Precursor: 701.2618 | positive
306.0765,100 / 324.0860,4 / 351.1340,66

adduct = [2M+H]+
formula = C20H18N2O4
fragments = 351.1340 C20H19N2O4+, 306.0765 C18H12NO4+
smiles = CCNC(=O)c1cccc(CNC(=O)c2cc3ccccc3c(=O)o2)c1
instrument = Bruker timsTOF Pro 2
collision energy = 40 eV
ccs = 242.6
